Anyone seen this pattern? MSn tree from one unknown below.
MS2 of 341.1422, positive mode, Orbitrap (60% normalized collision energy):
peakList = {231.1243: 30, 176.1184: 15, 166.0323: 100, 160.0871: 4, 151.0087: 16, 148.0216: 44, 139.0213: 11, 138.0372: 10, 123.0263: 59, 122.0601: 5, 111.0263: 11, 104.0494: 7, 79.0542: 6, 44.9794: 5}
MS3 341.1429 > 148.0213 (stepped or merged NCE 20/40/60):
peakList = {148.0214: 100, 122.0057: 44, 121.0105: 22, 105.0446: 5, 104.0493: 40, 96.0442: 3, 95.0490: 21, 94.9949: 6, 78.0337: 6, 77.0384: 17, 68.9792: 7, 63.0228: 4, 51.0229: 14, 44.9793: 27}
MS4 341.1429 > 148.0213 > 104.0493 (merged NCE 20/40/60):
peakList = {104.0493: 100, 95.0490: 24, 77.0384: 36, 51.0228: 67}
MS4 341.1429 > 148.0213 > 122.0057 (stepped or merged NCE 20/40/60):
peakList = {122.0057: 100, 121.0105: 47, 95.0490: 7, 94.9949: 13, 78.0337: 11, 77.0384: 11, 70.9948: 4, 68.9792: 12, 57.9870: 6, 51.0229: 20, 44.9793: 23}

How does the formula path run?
C18H21N4OS+ -(C10H15N3O)-> C8H6NS+ -(CS)-> C7H6N+
C18H21N4OS+ -(C10H15N3O)-> C8H6NS+ -(C2H2)-> C6H4NS+
Question: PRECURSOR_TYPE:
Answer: [M+H]+
Question: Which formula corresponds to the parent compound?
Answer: C18H20N4OS
Question: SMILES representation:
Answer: CC(C)(C)c1cn2nc(C(=O)N3CCc4sccc4C3)ccc2n1
